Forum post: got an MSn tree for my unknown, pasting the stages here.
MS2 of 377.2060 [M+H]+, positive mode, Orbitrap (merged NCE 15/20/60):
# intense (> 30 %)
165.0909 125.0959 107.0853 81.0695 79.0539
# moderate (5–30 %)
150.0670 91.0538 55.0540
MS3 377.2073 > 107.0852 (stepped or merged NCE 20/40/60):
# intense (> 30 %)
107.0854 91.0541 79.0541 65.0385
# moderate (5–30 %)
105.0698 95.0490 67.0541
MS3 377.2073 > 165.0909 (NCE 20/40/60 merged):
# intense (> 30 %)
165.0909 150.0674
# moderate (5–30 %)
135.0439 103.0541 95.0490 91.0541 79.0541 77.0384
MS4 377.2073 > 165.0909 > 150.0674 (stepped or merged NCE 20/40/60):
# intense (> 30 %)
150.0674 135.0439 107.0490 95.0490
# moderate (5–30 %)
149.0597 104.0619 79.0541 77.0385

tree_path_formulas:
C20H29N2O5+ -(C12H18N2O5)-> C8H11+
C20H29N2O5+ -(C10H16N2O3)-> C10H13O2+ -(CH3)-> C9H10O2+
1. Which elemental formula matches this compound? C20H28N2O5
2. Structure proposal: COc1ccc(CCNC(=O)C(=O)NC2CC3(COC(C)C3)C2)cc1OC
